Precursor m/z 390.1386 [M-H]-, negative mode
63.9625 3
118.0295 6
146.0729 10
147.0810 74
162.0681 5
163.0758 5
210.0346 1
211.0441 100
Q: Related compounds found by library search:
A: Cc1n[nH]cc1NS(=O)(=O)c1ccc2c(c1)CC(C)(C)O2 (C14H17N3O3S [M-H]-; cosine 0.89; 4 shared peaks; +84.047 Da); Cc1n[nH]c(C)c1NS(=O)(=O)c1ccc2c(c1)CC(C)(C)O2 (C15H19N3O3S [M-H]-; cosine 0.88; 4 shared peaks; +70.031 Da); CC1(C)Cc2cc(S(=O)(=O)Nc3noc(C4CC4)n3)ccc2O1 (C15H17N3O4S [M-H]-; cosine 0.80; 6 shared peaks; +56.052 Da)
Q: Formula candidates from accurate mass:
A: C20H25NO5S (+1.4 ppm), C15H26ClF4N3S (-3.4 ppm), C15H23ClFN5O4 (+9.2 ppm); 108 CHNOPSFCl formulas within 10 ppm
Q: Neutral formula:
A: C20H25NO5S
Q: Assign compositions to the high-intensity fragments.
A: 211.0441 C10H11O3S-; 147.0810 C10H11O-; 146.0729 C10H10O-
Q: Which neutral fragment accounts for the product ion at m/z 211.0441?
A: C10H13NO2
Q: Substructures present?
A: methoxy, sulfonamide, benzene ring
Q: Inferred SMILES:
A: COCC(NS(=O)(=O)c1ccc2c(c1)CC(C)(C)O2)c1cccc(OC)c1
Q: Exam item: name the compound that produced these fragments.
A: N-[2-methoxy-1-(3-methoxyphenyl)ethyl]-2,2-dimethyl-2,3-dihydro-1-benzofuran-5-sulfonamide
Q: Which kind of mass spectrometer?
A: Bruker timsTOF Pro 2
Q: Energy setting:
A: 60 eV
Q: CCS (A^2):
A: 194.2
